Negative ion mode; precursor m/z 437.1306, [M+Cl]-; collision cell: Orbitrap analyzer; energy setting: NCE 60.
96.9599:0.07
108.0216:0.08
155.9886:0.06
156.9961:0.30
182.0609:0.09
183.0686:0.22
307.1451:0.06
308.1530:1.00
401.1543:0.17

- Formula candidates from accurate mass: C19H28F2N2OS2 (+0.2 ppm), C21H26N2O4S (-0.3 ppm), C20H28ClFO5 (+0.7 ppm), C22H27FN2S2 (+3.1 ppm), C11H27FN8O3S2 (-4.9 ppm); 70 CHNOPSFCl formulas within 5 ppm
- Formula: C21H26N2O4S
- Major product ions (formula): 401.1543 C21H25N2O4S-; 156.9961 C6H5O3S-; 96.9599 HO4S-
- Moieties: amide, aniline nitrogen, sulfonamide, benzene ring
- Can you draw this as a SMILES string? CCOc1ccc(S(=O)(=O)Nc2ccccc2C(=O)NC2CCCCC2)cc1
- Name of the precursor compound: N-cyclohexyl-2-{[(4-ethoxyphenyl)sulfonyl]amino}benzamide
